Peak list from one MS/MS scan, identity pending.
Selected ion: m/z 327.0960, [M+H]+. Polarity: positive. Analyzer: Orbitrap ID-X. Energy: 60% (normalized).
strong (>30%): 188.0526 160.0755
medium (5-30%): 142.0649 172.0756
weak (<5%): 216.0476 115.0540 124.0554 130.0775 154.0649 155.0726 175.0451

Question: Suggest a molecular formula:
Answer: C18H15FN2OS
Question: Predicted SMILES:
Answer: Cc1cc(SCC(=O)Nc2ccccc2F)nc2ccccc12
